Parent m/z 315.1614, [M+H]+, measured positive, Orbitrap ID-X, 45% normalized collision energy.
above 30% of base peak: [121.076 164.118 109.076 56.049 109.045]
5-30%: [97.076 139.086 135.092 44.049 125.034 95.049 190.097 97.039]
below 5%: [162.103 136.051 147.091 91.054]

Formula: C17H19FN4O
Smiles: c12cc(C3CC3)nn1CCN(C(=O)NCc1ccc(F)cc1)C2
